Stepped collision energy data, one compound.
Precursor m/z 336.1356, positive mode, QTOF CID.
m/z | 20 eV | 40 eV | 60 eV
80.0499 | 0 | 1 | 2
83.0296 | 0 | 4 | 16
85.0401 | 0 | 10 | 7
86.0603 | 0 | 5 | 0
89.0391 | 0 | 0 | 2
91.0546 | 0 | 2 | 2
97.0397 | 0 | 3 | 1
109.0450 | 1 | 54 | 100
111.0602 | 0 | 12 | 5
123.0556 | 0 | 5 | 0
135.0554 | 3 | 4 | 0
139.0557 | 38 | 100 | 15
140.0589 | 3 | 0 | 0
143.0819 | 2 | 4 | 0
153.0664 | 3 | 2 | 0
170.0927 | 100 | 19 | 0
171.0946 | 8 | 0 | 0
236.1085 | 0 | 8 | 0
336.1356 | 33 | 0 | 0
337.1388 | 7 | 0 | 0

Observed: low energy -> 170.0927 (C7H12N3O2+) base peak; high energy -> 109.0450 (C7H6F+) base peak.
Q: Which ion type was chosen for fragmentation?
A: [M+H]+
Q: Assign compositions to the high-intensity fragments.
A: 170.0927 C7H12N3O2+; 139.0557 C8H8FO+; 111.0602 C7H8F+; 109.0450 C7H6F+; 83.0296 C5H4F+
Q: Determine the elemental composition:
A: C16H18FN3O4
Q: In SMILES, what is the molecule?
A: COc1ccc(F)cc1CC(=O)NC1COCC1Oc1cn[nH]c1
